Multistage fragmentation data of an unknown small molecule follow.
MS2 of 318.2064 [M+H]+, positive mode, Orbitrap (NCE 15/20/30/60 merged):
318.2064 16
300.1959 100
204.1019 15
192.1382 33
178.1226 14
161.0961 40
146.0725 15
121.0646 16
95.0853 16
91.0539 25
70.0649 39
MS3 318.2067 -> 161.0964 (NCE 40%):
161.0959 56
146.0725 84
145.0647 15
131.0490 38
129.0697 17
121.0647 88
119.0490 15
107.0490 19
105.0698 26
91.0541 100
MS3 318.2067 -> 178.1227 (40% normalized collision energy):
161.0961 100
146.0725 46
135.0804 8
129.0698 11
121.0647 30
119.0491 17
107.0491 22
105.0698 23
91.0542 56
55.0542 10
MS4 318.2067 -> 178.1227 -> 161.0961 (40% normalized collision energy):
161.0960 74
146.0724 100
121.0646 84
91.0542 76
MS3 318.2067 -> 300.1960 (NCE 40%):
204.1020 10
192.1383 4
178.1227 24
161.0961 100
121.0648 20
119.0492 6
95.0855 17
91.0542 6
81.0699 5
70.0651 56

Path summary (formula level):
C19H28NO3+ -(C8H15NO2)-> C11H13O+
C19H28NO3+ -(C8H12O2)-> C11H16NO+ -(H3N)-> C11H13O+
C19H28NO3+ -(H2O)-> C19H26NO2+
Question: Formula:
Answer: C19H27NO3
Question: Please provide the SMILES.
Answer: COc1ccccc1C1CCCN1C(=O)CC1(O)CCCCC1
